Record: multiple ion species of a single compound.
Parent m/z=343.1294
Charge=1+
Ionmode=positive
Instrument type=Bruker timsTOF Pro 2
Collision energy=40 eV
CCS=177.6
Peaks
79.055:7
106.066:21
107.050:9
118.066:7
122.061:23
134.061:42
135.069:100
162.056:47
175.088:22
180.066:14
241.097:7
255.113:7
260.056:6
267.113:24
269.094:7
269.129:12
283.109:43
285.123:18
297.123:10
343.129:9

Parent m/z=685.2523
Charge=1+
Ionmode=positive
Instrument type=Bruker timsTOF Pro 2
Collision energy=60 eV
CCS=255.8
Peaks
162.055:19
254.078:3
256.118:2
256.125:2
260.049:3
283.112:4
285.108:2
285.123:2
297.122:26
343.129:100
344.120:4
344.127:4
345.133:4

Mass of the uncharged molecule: 342.1221 from 343.1294 as [M+H]+, 342.1225 from 685.2523 as [2M+H]+.
Formula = C18H18N2O5
Fragments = from the [M+H]+ precursor, 283.109 C16H15N2O3+, 267.113 C16H15N2O2+, 162.056 C9H8NO2+, 135.069 C8H9NO+, 134.061 C8H8NO+
Smiles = C1CC1c1cc(C(=O)N(C)c2ccc(OCC(=O)O)cc2)cc(=O)[nH]1
Name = 2-[4-(N-methyl-6-cyclopropyl-2-oxo-1,2-dihydropyridine-4-amido)phenoxy]acetic acid
